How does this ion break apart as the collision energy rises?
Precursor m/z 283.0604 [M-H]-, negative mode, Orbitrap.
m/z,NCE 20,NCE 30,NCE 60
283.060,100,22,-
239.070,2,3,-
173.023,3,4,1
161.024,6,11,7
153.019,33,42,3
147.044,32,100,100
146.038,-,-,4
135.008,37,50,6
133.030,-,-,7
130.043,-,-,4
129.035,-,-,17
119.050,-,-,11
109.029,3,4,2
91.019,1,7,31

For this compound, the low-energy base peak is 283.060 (C16H11O5-) and the high-energy base peak is 147.044 (C9H7O2-).
fragments: 161.024 C9H5O3-; 147.044 C9H7O2-; 135.008 C7H3O3-; 129.035 C9H5O-; 119.050 C8H7O-; 91.019 C6H3O-
formula: C16H12O5
class: Homoisoflavonoids
smiles: O=C1C(=Cc2ccc(O)c(O)c2)COc2cc(O)ccc21
name: Sappanone a
